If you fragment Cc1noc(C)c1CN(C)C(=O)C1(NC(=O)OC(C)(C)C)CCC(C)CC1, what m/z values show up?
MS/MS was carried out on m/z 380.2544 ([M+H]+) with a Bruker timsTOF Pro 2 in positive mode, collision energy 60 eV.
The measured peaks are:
# mass/charge	Abund
112.1125	100
68.0497	54
110.0606	24
95.0855	21
154.1227	14
156.1022	2
CCS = 190.1
